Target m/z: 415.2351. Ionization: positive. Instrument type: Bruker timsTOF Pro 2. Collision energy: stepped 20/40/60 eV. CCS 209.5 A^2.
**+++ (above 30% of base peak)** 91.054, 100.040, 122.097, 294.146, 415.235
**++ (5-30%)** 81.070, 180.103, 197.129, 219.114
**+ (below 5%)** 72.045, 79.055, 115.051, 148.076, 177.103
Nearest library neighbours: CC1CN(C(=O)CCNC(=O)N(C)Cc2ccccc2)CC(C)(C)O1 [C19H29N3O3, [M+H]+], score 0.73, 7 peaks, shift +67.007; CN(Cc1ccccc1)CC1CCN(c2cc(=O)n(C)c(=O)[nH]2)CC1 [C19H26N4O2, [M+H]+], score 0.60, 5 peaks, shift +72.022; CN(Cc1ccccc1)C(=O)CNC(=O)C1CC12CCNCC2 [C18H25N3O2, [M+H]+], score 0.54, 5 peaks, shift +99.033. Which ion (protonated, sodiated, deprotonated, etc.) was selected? [M+H]+. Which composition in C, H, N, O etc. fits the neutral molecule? C22H30N4O4. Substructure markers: 91.054 = benzyl/tropylium. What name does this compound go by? 3-{[benzyl(methyl)carbamoyl]amino}-N-[4-(2,5-dioxopyrrolidin-1-yl)cyclohexyl]propanamide. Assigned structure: CN(Cc1ccccc1)C(=O)NCCC(=O)NC1CCC(N2C(=O)CCC2=O)CC1.
